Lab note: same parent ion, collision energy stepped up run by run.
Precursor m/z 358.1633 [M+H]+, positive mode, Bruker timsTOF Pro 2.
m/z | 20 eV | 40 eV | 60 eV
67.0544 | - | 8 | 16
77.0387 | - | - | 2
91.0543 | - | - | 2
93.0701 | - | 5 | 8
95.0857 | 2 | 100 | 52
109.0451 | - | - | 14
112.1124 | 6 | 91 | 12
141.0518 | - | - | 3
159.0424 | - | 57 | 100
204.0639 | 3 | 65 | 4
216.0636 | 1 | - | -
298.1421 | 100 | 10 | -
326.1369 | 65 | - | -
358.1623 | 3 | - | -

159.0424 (C8H6F3+) becomes the base peak at high energy, while 298.1421 (C16H19F3NO+) holds that role at low energy.
Question: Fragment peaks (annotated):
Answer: 326.1369 C17H19F3NO2+, 298.1421 C16H19F3NO+, 204.0639 C9H9F3NO+, 159.0424 C8H6F3+, 112.1124 C7H14N+, 109.0451 C7H6F+, 95.0857 C7H11+, 67.0544 C5H7+
Question: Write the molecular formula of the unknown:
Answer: C18H22F3NO3
Question: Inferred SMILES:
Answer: COC(=O)C1(CNC(=O)Cc2ccc(C(F)(F)F)cc2)CCCCC1
